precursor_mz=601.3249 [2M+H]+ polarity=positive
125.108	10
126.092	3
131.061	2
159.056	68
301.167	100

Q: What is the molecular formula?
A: C16H20N4O2
Q: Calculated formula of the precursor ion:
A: C32H41N8O4+
Q: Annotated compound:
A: 1-methyl-N-[1-(2-oxopyrrolidin-1-yl)propan-2-yl]-1H-1,3-benzodiazole-5-carboxamide
Q: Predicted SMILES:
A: CC(CN1CCCC1=O)NC(=O)c1ccc2c(c1)ncn2C
Q: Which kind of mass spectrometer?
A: Bruker timsTOF Pro 2
Q: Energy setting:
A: stepped 20/40/60 eV
Q: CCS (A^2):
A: 236.7
